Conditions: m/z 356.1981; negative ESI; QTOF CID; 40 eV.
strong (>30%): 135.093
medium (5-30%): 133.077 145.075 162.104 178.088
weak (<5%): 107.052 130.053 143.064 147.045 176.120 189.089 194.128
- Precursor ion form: [M-H]-
- Formulas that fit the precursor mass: C20H27N3O3 (+0.4 ppm), C10H28FN9O2S (-4.7 ppm), C18H24FN7 (-6.6 ppm); 39 CHNOPSFCl formulas within 10 ppm
- Predicted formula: C20H27N3O3
- Rings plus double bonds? 9
- What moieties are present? amide; methoxy; benzene ring; pyrrolidine; imidazole
- Identify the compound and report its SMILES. COc1cccc(CCC(=O)N2CC(OC)CC2c2nc(C)c(C)[nH]2)c1
